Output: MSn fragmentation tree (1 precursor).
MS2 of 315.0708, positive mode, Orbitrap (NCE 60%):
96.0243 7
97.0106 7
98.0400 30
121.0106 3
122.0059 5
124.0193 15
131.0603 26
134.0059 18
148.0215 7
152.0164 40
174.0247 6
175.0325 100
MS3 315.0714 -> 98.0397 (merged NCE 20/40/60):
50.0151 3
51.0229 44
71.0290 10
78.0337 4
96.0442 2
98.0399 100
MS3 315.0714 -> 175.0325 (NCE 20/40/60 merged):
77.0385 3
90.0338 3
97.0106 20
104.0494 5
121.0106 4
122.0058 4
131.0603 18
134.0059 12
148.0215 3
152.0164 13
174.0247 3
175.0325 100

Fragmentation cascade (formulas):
C15H12FN4OS+ -(C10H7N3OS)-> C5H5FN+
C15H12FN4OS+ -(C6H5FN2O)-> C9H7N2S+
Q: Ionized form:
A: [M+H]+
Q: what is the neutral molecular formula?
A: C15H11FN4OS
Q: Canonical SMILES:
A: O=C(NCc1nccnc1-c1cccs1)c1ccncc1F
